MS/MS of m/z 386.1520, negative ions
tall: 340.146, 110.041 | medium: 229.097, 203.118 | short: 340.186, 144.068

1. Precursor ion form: [M+HCOO]-
2. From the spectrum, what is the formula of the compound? C19H20FN3O2
3. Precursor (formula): C20H21FN3O4-
4. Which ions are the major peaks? 340.146 C19H19FN3O2-, 229.097 C13H13N2O2-, 110.041 C6H5FN-
5. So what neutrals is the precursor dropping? CH2O2 (formic acid from the adduct) to 340.146
6. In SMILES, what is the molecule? CCC(=O)N1CCc2ccc(NC(=O)Nc3ccccc3F)cc2C1
7. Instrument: Orbitrap ID-X
8. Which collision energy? 15% (normalized)
